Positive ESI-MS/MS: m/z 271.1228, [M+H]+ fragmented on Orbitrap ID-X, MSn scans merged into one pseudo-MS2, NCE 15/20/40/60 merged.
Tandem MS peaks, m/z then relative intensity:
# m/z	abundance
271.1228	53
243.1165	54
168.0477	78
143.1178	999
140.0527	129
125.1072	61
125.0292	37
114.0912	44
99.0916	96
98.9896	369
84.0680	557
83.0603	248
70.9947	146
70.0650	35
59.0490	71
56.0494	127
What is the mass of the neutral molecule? 270.1150. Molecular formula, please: C11H18N4O2S. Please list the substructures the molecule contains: amide, alcohol, tertiary amine, piperazine. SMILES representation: n1nsc(C(=O)N2CCN(CC(C)O)CC2)c1C.
